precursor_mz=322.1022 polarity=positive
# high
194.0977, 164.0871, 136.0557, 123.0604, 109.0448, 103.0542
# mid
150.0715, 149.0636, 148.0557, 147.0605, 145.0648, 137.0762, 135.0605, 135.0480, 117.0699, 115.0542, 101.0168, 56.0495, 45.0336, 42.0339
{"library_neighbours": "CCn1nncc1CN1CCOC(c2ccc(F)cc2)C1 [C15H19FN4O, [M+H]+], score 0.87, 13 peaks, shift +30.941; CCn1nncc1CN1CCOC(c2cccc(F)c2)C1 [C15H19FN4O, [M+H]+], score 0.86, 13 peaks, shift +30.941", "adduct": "[M+H]+", "neutral_mass": "321.0947", "formula": "C15H16FN3O2S", "fragments": "194.0977 C11H13FNO+, 164.0871 C10H11FN+, 109.0448 C7H6F+", "groups": "amide; tertiary amine; benzene ring; morpholine; thiazole; aryl fluoride", "smiles": "O=C(CN1CCOC(c2cccc(F)c2)C1)Nc1nccs1", "instrument": "Orbitrap ID-X", "collision_energy": "NCE 60"}
